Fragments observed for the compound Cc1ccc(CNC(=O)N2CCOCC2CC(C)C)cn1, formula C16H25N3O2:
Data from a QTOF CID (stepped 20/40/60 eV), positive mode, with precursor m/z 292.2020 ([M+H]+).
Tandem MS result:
106.066 : 58 C7H8N+
107.073 : 311 C7H9N+
144.139 : 42 C8H18NO+
149.072 : 1000 C8H9N2O+
292.203 : 376 C16H26N3O2+
CCS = 177.6
